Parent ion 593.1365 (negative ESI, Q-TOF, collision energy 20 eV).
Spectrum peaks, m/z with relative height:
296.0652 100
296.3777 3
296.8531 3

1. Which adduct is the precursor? [2M-H]-
2. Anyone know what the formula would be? C13H10F3N3O2
